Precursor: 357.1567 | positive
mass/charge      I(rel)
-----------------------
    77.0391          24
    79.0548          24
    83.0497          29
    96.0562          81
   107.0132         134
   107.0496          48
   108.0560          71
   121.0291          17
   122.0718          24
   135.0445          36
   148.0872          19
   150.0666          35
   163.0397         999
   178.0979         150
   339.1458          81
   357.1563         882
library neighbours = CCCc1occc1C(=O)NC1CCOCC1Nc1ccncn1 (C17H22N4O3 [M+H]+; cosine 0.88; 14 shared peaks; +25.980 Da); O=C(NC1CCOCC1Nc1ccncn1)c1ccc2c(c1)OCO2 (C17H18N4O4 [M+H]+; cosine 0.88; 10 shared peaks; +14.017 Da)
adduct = [M+H]+
neutral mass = 356.1485
candidate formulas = C18H20N4O4 (+2.7 ppm), C16H22F2N4OS (+3.3 ppm), C9H19F3N10S (+7.7 ppm); 68 CHNOPSFCl formulas within 10 ppm
formula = C18H20N4O4
fragments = 178.0979 C9H12N3O+; 163.0397 C9H7O3+; 107.0132 C6H3O2+
smiles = O=C(NC1CCOCC1Nc1ccncn1)c1cccc2c1OCCO2
instrument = Bruker timsTOF Pro 2
collision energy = stepped 20/40/60 eV
ccs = 188.8
